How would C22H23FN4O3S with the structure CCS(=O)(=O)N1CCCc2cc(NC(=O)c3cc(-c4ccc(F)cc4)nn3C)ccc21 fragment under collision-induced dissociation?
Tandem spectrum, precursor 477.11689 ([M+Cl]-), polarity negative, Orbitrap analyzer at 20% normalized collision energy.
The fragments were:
63.96174 = 5, 93.00088 = 97 C2H5O2S-, 347.13013 = 100, 441.13959 = 52 C22H22FN4O3S-
